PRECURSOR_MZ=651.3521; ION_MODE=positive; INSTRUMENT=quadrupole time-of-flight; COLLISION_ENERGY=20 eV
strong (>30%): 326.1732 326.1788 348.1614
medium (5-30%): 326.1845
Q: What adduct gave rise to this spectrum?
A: [2M+H]+
Q: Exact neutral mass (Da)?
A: 325.1712
Q: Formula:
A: C17H27NO3S
Q: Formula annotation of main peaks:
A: 326.1788 C17H28NO3S+
